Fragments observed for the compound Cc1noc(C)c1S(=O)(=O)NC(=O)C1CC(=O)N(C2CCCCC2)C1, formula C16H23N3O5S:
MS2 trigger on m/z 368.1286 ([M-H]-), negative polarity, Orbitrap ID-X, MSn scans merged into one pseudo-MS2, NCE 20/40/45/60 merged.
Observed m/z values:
**large (> 30 %)** 138.0435; 139.0513; 41.9984; 98.0248; 123.0201; 209.1296
**medium (5–30 %)** 368.1286; 96.0330; 70.0298; 97.0408; 54.0348
**small (≤ 5 %)** 68.0141; 97.0169; 208.1345
